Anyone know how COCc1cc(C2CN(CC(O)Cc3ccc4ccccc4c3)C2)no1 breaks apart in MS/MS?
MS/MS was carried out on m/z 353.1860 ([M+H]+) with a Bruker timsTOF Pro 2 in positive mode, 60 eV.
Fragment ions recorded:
(115.055 38%),(141.070 100%) = C11H9+,(152.062 6%) = C12H8+,(165.070 4%) = C13H9+,(167.086 3%) = C13H11+
